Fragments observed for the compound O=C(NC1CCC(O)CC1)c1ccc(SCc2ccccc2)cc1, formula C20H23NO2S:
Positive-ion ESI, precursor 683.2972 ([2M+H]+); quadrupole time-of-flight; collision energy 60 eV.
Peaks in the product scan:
|| Peak m/z || Intensity || Annotation ||
|| 81.070 || 26 || C6H9+ ||
|| 91.054 || 39 || C7H7+ ||
|| 123.027 || 11 || C7H7S+ ||
|| 137.006 || 9 || C7H5OS+ ||
|| 166.031 || 17 || C8H8NOS+ ||
|| 227.050 || 16 ||  ||
|| 227.054 || 52 || C14H11OS+ ||
|| 244.075 || 100 ||  ||
|| 244.080 || 96 || C14H14NOS+ ||
|| 342.153 || 76 || C20H24NO2S+ ||
